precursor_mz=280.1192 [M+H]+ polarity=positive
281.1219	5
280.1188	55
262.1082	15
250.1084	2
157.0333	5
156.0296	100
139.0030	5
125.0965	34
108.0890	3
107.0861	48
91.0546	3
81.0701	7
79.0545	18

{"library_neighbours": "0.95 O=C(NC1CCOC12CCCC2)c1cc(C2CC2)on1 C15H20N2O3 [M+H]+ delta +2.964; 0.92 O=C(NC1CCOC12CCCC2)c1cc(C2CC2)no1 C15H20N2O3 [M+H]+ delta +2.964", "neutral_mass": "279.1107", "candidate_formulas": "C15H13N5O (-0.3 ppm), C14H17NO5 (+4.5 ppm), C9H15F2N5O3 (-8.5 ppm), C15H18FNOS (+9.4 ppm); 20 CHNOPSFCl formulas within 10 ppm", "formula": "C14H17NO5", "fragments": "156.0296 C6H6NO4+, 125.0965 C8H13O+, 107.0861 C8H11+", "smiles": "O=C(O)c1ccc(C(=O)NC2CCCC3OCCC23)o1", "name": "5-[(octahydro-1-benzofuran-4-yl)carbamoyl]furan-2-carboxylic acid", "instrument": "Bruker timsTOF Pro 2", "collision_energy": "20 eV"}
